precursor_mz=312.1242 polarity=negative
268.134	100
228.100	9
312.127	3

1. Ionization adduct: [M+HCOO]-
2. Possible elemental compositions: C9H19ClFN5O (-0.8 ppm), C14H18FNO3 (-4.0 ppm), C10H22FN3S2 (+7.8 ppm); 19 CHNOPSFCl formulas within 10 ppm
3. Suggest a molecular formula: C14H18FNO3
4. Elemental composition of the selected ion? C15H19FNO5-
5. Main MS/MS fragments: 268.134 C14H19FNO3-
6. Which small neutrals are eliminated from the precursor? CO2 (carbon dioxide) to 268.134
7. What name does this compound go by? 1-[2-(4-fluorophenoxy)ethyl]piperidine-3-carboxylic acid
8. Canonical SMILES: O=C(O)C1CCCN(CCOc2ccc(F)cc2)C1
9. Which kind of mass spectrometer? Bruker timsTOF Pro 2
10. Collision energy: stepped 20/40/60 eV
11. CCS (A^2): 201.5
